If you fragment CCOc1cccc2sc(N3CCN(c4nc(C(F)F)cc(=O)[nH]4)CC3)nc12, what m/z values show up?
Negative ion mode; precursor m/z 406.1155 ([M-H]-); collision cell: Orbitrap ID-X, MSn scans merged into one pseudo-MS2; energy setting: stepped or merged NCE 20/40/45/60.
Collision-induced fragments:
MAJOR [30-100%]: 57.9756,67.0301 [C3H3N2-],164.0049,186.0483 [C7H6F2N3O-],193.0438 [C9H9N2OS-]
MODERATE [5-30%]: 165.0127 [C7H5N2OS-],212.0642 [C9H8F2N3O-],406.1158 [C18H18F2N5O2S-]
